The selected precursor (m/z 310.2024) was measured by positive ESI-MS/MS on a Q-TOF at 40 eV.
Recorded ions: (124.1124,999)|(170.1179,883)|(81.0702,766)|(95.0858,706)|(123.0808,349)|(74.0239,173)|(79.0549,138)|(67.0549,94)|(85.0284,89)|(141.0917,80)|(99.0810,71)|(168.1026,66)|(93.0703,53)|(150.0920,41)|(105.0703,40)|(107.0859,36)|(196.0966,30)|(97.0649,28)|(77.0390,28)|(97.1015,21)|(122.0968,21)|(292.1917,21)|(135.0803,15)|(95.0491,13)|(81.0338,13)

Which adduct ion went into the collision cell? [M+H]+
What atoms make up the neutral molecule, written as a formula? C17H27NO4
Give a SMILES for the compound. CC1CCC(CCC(=O)N2C(C(=O)O)CC3CCCCC32)O1
